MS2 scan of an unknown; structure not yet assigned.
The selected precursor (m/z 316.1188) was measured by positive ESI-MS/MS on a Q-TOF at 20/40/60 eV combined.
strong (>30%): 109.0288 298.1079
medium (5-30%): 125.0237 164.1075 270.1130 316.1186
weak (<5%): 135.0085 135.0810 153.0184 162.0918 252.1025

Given [M+H]+, one obtains M = 316.1188 - 1.0073 = 315.1115 Da.
Mass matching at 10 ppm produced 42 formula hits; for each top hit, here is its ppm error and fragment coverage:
C17H17NO5 +2.7 ppm, 98%
C15H19F2NO2S +3.4 ppm, 97%
C12H15F2N5O3 -8.8 ppm, 80%
Parsimony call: C17H17NO5 (+2.7 ppm, RDBE 10) beats C15H19F2NO2S, which covers the fragments equally but needs more heteroatom kinds.
Proposed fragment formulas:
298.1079 C17H16NO4+, loss of water (H2O)
270.1130 C16H16NO3+, loss of formic acid (or H2O + CO) (CH2O2)
164.1075 C10H14NO+, loss of C7H4O4
162.0918 C10H12NO+, loss of C7H6O4
153.0184 C7H5O4+, loss of C10H13NO
135.0810 C9H11O+, loss of C8H7NO4
135.0085 C7H3O3+, loss of C10H15NO2
125.0237 C6H5O3+, loss of C11H13NO2
109.0288 C6H5O2+, loss of C11H13NO3
Putative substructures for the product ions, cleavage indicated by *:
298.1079 *C(=O)Cc1occc1C(=O)N1CCc2ccc(OC)cc2C1
270.1130 *Cc1occc1C(=O)N1CCc2ccc(OC)cc2C1
164.1075 *N1CCc2ccc(OC)cc2C1
162.0918 *N1CCc2ccc(OC)cc2C1
Record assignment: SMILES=COc1ccc2c(c1)CN(C(=O)c1ccoc1CC(=O)O)CC2; formula=C17H17NO5
